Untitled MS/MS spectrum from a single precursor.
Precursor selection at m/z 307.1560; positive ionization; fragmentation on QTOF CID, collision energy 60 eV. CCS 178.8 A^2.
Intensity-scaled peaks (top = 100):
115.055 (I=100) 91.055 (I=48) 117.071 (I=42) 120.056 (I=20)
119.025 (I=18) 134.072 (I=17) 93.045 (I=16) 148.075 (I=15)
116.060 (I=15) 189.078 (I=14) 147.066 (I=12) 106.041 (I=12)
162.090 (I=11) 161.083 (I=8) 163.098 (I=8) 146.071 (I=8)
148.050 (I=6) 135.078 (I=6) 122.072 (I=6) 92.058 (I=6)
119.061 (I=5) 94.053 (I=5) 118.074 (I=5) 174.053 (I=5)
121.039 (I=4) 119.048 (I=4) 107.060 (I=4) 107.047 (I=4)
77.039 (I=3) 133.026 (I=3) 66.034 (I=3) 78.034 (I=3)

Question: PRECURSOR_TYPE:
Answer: [M+H]+
Question: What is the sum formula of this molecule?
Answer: C18H18N4O
Question: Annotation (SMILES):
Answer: n1c(C)c2cc(NC(=O)C3(c4ccccc4)CC3)cnc2n1C
